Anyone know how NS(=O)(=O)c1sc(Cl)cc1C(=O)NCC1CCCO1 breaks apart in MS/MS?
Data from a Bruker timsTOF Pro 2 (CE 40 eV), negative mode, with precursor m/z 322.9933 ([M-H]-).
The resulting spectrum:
above 30% of base peak: 77.9665 [NO2S-]	80.9811 [C4HS-]	159.9536 [C4H2NO2S2-]
5-30%: 195.9302 [C4H3ClNO2S2-]
